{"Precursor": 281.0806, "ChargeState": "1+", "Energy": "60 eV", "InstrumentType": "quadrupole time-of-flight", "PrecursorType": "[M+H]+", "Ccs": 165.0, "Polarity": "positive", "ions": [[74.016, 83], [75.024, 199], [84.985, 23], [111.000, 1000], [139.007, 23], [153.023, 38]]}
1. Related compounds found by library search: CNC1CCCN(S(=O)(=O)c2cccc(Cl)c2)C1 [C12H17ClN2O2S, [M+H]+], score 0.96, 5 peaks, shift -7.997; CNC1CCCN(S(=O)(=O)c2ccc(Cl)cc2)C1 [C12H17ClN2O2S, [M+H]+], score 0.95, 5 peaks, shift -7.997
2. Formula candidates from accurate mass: C8H14FN4O4P (-1.2 ppm), C12H13ClN4O2 (+2.2 ppm), C11H21O2PS2 (+4.5 ppm), C10H9FN6O3 (+4.7 ppm), C10H9F5N4 (-5.0 ppm); 45 CHNOPSFCl formulas within 10 ppm
3. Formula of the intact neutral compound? C12H13ClN4O2
4. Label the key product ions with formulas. 153.023 C7H6ClN2+; 111.000 C6H4Cl+; 75.024 C6H3+; 74.016 C6H2+
5. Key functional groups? amide, benzene ring, aryl chloride
6. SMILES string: C(=O)(CNc1nc(-c2cccc(Cl)c2)no1)NCC
7. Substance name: 2-{[3-(3-chlorophenyl)-1,2,4-oxadiazol-5-yl]amino}-N-ethylacetamide
